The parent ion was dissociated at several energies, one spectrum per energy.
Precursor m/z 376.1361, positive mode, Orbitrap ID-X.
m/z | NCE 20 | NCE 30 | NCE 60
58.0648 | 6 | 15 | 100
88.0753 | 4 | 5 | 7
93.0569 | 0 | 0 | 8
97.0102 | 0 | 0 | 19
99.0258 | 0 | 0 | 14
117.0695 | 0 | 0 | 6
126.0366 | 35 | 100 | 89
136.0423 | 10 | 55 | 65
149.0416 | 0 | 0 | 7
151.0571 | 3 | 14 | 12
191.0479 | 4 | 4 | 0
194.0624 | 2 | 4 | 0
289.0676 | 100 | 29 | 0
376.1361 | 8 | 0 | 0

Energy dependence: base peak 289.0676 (C11H17N2O3S2+) at low CE -> 58.0648 (C3H8N+) at high CE.
What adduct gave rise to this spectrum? [M+H]+. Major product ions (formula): 289.0676 C11H17N2O3S2+, 151.0571 C9H11S+, 136.0423 C4H10NO2S+, 126.0366 C6H8NS+, 99.0258 C5H7S+, 97.0102 C5H5S+, 58.0648 C3H8N+. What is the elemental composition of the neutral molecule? C15H25N3O4S2. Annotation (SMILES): CC(C)(NS(C)(=O)=O)C(=O)NCC(c1cccs1)N1CCOCC1.
